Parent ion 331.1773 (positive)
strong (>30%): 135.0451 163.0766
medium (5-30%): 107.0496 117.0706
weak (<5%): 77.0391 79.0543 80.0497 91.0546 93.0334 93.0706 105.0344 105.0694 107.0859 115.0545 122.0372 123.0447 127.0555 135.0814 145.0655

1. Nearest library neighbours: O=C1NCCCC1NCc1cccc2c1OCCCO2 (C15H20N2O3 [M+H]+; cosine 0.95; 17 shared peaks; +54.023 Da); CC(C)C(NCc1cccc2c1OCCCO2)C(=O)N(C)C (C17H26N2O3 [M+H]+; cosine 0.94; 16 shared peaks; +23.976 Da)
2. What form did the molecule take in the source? [M+H]+
3. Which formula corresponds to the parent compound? C17H22N4O3
4. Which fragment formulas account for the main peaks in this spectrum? 163.0766 C10H11O2+; 135.0451 C8H7O2+; 123.0447 C7H7O2+; 117.0706 C9H9+; 107.0496 C7H7O+
5. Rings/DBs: 9
6. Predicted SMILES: COC1CN(Cc2cccc3c2OCCCO3)CC1c1c[nH]nn1
7. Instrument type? Bruker timsTOF Pro 2
8. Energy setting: 40 eV
9. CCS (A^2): 176.2
